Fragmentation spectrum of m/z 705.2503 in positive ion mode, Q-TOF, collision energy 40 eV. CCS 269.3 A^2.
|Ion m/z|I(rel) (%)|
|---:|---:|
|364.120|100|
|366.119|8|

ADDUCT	[2M+Na]+
FORMULA	C16H23NO5S
